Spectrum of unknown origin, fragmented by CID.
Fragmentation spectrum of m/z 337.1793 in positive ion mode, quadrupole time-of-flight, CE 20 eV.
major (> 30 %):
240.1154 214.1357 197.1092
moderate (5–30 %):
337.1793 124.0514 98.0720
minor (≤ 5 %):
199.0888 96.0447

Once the [M+H]+ adduct is accounted for, M = 337.1793 - 1.0073 = 336.1720 Da.
Even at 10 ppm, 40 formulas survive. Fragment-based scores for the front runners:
C12H22F2N6O3 -0.4 ppm, 100%
C17H25ClN4O +1.0 ppm, 100%
C15H21FN6O2 +3.0 ppm, 100%
C18H20N6O +6.4 ppm, 100%
Fragment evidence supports C15H21FN6O2 and C18H20N6O equally; accepted formula C15H21FN6O2 at +3.0 ppm with RDBE 8.
Product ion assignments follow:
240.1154 C11H15FN3O2+, loss of C4H7N3
214.1357 C10H17FN3O+, loss of C5H5N3O
197.1092 C10H14FN2O+, loss of C5H8N4O
98.0720 C4H8N3+, loss of C11H14FN3O2
In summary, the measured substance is Cc1cc(CN2CC(F)CC2CNC(=O)Nc2ccn(C)n2)on1, of composition C15H21FN6O2.
